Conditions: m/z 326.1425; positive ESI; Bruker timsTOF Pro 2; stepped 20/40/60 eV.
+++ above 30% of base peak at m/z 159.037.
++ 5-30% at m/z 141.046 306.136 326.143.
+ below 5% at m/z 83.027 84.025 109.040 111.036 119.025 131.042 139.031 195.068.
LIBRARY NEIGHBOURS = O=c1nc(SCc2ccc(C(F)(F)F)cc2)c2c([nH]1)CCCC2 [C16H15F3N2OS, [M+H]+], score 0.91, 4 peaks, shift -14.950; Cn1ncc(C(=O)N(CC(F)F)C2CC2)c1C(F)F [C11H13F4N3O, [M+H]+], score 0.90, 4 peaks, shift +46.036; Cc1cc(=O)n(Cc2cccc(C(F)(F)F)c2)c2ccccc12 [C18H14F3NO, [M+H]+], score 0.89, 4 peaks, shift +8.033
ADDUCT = [M+H]+
FORMULA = C14H17F2N5O2
RDBE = 8
GROUPS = amide; piperidine; pyrazole
NAME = 1-[5-(difluoromethyl)-1-methyl-1H-pyrazole-4-carbonyl]-4-(3-methyl-1,2,4-oxadiazol-5-yl)piperidine
SMILES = Cc1noc(C2CCN(C(=O)c3cnn(C)c3C(F)F)CC2)n1
